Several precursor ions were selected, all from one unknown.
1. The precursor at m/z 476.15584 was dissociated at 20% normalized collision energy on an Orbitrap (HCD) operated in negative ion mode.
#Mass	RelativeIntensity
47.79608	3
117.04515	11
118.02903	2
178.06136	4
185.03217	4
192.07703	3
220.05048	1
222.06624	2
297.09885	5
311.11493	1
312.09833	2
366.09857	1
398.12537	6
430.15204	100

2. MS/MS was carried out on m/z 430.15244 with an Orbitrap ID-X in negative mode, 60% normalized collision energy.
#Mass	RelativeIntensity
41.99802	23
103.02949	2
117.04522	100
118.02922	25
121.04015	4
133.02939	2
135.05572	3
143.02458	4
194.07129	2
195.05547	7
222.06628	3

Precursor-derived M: 431.1576 from 476.15584 as [M+HCOO]-; 431.1597 from 430.15244 as [M-H]-.
- Determine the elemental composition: C23H21N5O4
- Annotate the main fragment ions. from the [M+HCOO]- precursor, 430.15204 C23H20N5O4-; 398.12537 C22H16N5O3-; 297.09885 C15H13N4O3-; 178.06136 C8H8N3O2-; 117.04515 C7H5N2-
- Write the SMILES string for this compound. COc1ccccc1C=NNC(=O)c1cccc(C(=O)NN=Cc2ccccc2OC)n1
